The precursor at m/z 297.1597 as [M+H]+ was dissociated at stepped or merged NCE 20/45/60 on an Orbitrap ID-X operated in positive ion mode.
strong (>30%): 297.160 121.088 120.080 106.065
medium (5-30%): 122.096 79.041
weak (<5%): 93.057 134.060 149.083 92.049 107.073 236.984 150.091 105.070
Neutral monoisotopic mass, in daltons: 296.1525. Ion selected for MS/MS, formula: C18H21N2O2+. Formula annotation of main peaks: 134.060 C8H8NO+, 122.096 C8H12N+, 121.088 C8H11N+, 120.080 C8H10N+, 106.065 C7H8N+, 93.057 C6H7N+, 79.041 C5H5N+. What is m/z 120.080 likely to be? C8H10N+. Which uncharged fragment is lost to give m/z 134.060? C10H13NO. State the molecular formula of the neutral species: C18H20N2O2. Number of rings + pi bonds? 10. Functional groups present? amide; methoxy; benzene ring; pyridine. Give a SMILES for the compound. c12ccc(OC)cc1CCN2C(=O)C(C)(C)c1cccnc1.
